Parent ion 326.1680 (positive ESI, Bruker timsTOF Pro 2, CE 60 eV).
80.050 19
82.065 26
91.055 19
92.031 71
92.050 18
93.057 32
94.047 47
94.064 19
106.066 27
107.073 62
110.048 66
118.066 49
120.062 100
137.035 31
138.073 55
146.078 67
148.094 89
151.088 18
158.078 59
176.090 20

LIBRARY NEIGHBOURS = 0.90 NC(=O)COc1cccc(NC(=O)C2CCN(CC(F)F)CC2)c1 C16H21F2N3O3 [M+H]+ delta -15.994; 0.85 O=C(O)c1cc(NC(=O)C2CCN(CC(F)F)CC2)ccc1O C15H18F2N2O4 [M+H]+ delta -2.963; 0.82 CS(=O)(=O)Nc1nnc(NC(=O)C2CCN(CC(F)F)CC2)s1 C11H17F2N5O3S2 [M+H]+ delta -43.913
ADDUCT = [M+H]+
CANDIDATE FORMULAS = C16H21F2N3O2 (+1.7 ppm), C21H24ClN (+3.1 ppm), C19H20FN3O (+5.2 ppm), C14H20F5N3 (+9.2 ppm); 30 CHNOPSFCl formulas within 10 ppm
FORMULA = C16H21F2N3O2
FRAGMENTS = 148.094 C7H12F2N+; 120.062 C5H8F2N+; 92.031 C3H4F2N+
NAME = 1-(2,2-difluoroethyl)-4-{3-methyl-1H,2H,3H-pyrido[2,3-b][1,4]oxazine-1-carbonyl}piperidine
SMILES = CC1CN(C(=O)C2CCN(CC(F)F)CC2)c2cccnc2O1
